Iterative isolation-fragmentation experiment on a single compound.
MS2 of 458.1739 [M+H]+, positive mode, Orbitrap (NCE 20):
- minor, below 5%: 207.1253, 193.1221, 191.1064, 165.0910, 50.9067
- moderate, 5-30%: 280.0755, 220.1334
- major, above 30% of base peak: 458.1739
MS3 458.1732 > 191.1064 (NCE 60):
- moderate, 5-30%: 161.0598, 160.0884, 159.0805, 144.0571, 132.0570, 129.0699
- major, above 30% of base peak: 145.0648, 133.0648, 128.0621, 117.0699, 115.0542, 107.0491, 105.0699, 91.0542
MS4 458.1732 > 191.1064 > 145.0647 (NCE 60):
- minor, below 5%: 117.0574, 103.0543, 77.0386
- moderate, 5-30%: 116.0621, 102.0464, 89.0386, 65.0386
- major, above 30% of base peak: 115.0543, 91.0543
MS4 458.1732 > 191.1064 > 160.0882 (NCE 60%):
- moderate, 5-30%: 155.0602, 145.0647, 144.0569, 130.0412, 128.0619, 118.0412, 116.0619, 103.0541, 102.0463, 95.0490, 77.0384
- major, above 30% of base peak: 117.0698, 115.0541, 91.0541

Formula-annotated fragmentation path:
C23H28N3O5S+ -(C11H13N3O3S)-> C12H15O2+ -(C2H6O)-> C10H9O+
C23H28N3O5S+ -(C11H13N3O3S)-> C12H15O2+ -(CH3O)-> C11H12O+
{"formula": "C23H27N3O5S", "smiles": "CCOC(=O)c1sc2nc(CN3CCc4cc(OC)c(OC)cc4C3C)[nH]c(=O)c2c1C"}
